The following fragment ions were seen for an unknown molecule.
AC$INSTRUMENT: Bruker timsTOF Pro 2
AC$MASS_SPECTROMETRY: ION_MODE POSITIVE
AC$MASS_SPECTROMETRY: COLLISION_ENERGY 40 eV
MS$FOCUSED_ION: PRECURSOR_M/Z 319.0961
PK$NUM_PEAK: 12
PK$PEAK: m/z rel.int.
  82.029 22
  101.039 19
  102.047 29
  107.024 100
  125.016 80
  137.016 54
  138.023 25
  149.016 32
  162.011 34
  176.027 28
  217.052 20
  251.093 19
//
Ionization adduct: [M+H]+
Top-ranked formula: C15H15ClN4O2
Candidate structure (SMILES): COC(CNc1ncnc2onc(C)c12)c1ccc(Cl)cc1
